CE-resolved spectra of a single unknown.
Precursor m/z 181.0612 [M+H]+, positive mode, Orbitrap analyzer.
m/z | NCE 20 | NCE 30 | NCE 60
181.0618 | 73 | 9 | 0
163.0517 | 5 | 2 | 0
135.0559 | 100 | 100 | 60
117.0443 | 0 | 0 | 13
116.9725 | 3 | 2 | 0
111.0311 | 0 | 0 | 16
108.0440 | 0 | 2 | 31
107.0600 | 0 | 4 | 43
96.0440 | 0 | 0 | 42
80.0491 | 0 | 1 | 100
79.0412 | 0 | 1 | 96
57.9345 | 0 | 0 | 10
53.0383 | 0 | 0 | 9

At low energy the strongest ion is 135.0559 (C7H7N2O+), but at high energy 80.0491 (C5H6N+) outgrows it.
FORMULA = C8H8N2O3
CLASS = Carboxylic acids and derivatives / Amino acids, peptides, and analogues
SMILES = c1(C(=O)NCC(=O)O)cccnc1
NAME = Nicotinuric acid
